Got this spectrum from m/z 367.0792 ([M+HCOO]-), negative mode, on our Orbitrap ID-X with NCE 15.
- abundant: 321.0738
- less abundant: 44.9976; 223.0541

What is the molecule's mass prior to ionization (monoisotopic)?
322.0810
Predicted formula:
C15H18N2O2S2
Main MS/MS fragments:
321.0738 C15H17N2O2S2-; 223.0541 C10H11N2O2S-
What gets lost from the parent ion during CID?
CH2O2 (formic acid from the adduct) to 321.0738
Best-matching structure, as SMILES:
CSc1ncccc1C(=O)NCC(C)(O)Cc1ccsc1
Exam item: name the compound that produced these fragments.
N-{2-hydroxy-2-[(thiophen-3-yl)methyl]propyl}-2-(methylsulfanyl)pyridine-3-carboxamide
